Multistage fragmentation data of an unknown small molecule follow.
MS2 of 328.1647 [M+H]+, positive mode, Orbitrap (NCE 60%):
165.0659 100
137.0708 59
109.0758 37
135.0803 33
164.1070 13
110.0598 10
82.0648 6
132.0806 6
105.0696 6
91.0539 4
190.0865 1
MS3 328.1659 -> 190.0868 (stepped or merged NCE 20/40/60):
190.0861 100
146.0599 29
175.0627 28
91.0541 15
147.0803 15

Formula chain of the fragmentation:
C18H22N3O3+ -(C7H10N2O)-> C11H12NO2+
1. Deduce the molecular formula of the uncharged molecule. C18H21N3O3
2. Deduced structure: c1cc2c(c(OC)c1)CCN(C(=O)Nc1c(C)ccn(C)c1=O)C2
